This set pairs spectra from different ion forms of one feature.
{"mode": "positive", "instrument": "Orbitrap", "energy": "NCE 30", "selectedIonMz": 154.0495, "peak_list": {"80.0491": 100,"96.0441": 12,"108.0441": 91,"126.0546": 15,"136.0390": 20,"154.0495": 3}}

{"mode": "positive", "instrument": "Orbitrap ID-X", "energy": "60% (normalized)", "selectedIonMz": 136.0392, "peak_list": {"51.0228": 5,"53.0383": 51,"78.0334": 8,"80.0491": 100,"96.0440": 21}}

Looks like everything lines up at 153.0422 from 154.0495 as [M+H]+; 153.0425 from 136.0392 as [M+H-H2O]+ neutral.
1. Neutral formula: C7H7NO3
2. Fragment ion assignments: from the [M+H]+ precursor, 136.0390 C7H6NO2+; 126.0546 C6H8NO2+; 108.0441 C6H6NO+; 96.0441 C5H6NO+; 80.0491 C5H6N+
3. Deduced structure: O=C(O)Cn1ccccc1=O
